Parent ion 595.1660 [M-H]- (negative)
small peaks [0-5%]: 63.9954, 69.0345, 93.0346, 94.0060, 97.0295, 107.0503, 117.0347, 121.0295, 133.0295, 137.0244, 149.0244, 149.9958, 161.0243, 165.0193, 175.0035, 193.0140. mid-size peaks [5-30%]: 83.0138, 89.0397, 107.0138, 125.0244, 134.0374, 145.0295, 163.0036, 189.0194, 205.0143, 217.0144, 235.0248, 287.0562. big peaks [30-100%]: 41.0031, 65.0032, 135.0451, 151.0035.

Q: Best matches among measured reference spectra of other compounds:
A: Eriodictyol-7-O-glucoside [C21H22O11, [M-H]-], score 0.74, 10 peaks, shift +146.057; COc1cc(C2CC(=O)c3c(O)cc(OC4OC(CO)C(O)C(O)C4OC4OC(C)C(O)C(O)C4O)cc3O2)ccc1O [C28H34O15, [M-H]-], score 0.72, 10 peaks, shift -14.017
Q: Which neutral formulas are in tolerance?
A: C27H27Cl2FN10O (+0.4 ppm), C23H36F4O9S2 (-0.7 ppm), C27H32O15 (-1.4 ppm), C35H24F4N2O3 (+1.6 ppm), C15H29F5N6O13 (+3.4 ppm); 433 CHNOPSFCl formulas within 5 ppm
Q: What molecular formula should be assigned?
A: C27H32O15
Q: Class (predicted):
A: Flavonoids
Q: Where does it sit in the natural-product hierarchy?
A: Shikimates and Phenylpropanoids / Flavonoids / Flavanones
Q: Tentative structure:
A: OC1C(O)C(C)OC(OC2C(Oc3cc(O)c4c(c3)OC(c3ccc(O)c(O)c3)CC4=O)OC(CO)C(O)C2O)C1O
Q: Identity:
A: Neoeriocitrin
Q: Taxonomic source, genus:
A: Citrus
Q: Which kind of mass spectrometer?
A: Orbitrap ID-X, MSn scans merged into one pseudo-MS2
Q: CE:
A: merged NCE 20/40/45/60
